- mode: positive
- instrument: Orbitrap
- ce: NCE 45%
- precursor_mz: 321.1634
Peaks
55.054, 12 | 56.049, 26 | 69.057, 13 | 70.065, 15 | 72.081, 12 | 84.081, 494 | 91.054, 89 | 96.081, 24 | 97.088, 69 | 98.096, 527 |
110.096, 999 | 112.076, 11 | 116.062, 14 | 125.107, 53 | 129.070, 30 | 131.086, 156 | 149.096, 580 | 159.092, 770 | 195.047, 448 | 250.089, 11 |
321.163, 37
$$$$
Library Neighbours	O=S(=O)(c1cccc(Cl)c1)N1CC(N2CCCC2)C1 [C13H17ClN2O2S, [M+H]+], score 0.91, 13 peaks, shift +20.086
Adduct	[M+H]+
Candidate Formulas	C17H24N2O2S (+0.9 ppm), C25H20 (-1.2 ppm), C10H24N8S2 (-1.3 ppm), C16H26ClFO3 (+2.1 ppm), C22H21FO (-4.7 ppm); 17 CHNOPSFCl formulas within 5 ppm
Formula	C17H24N2O2S
Fragments	195.047 C10H11O2S+, 131.086 C10H11+, 125.107 C7H13N2+, 110.096 C7H12N+, 98.096 C6H12N+, 97.088 C6H11N+, 91.054 C7H7+, 84.081 C5H10N+
Diagnostic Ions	91.054 = benzyl/tropylium
Smiles	O=S(=O)(c1ccc2c(c1)CCCC2)N1CC(N2CCCC2)C1
